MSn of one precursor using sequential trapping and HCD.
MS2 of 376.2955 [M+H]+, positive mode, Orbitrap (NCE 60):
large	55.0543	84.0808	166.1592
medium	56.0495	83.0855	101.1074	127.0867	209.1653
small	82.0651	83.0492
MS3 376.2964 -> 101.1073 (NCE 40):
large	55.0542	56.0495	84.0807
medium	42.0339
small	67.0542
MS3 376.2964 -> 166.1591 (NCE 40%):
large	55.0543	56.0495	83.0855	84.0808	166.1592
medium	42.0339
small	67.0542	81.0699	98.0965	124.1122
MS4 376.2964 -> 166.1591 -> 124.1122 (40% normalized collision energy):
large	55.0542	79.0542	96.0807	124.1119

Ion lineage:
C22H38N3O2+ -(C17H25NO2)-> C5H13N2+
C22H38N3O2+ -(C11H18N2O2)-> C11H20N+ -(C3H6)-> C8H14N+
formula	C22H37N3O2
smiles	O=C(NC1CCN(C2CCCCC2)CC1)NC1C2CCOC2C12CCCC2
